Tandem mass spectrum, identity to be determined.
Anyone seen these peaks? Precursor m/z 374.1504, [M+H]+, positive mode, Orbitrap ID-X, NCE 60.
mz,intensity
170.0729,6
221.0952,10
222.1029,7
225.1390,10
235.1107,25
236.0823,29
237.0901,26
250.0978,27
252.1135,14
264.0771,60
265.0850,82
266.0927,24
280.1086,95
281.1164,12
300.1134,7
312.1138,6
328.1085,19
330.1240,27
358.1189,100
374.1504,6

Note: [M+H]+ assumed; M = 374.1504 - 1.0073 = 373.1431 Da.
The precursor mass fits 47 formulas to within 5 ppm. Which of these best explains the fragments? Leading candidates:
C13H21FN7O3P +1.0 ppm, 100%
C22H19N3O3 +1.3 ppm, 100%
C12H17F2N9O3 +2.4 ppm, 100%
C17H20ClN7O +3.6 ppm, 100%
C16H20N7O2P +4.1 ppm, 100%
Coverage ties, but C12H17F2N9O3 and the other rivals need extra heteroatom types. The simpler C22H19N3O3 is right (+1.3 ppm; RDBE 15).
Major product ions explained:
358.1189 C21H16N3O3+, loss of CH4
330.1240 C20H16N3O2+, loss of C2H4O
280.1086 C16H14N3O2+, loss of C6H6O
266.0927 C15H12N3O2+, loss of C7H8O
264.0771 C15H10N3O2+, loss of C7H10O
250.0978 C15H12N3O+, loss of C7H8O2
236.0823 C14H10N3O+, loss of C8H10O2
Structure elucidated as COc1cc2ncnc(Nc3ccc(Oc4ccccc4)cc3)c2cc1OC; its formula is C22H19N3O3.
Assign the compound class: Benzene and substituted derivatives / Diphenylethers
